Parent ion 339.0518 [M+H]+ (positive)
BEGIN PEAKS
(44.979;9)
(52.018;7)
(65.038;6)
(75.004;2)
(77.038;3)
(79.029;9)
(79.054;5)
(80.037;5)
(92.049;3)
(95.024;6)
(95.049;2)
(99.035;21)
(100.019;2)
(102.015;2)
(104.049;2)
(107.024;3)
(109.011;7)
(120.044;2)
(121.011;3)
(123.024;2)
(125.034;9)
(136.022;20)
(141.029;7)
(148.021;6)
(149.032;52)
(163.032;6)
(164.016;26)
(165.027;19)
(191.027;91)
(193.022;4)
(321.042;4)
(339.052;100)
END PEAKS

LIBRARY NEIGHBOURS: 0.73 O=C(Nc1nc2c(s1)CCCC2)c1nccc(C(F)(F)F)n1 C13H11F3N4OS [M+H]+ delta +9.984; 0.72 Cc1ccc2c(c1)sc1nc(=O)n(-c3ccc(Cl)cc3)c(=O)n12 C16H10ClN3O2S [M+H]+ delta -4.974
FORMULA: C14H9F3N4OS
FRAGMENTS: 191.027 C9H7N2OS+, 149.032 C5H4F3N2+, 136.022 C7H6NS+
SMILES: Cc1cccc2sc(NC(=O)c3nccc(C(F)(F)F)n3)nc12
INSTRUMENT: Orbitrap ID-X, MSn scans merged into one pseudo-MS2
COLLISION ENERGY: stepped or merged NCE 20/40/45/60
